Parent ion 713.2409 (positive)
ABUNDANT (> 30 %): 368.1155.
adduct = [2M+Na]+
formula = C16H19N5O2S
rdbe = 10
instrument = Bruker timsTOF Pro 2
collision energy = 20 eV
ccs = 245.3
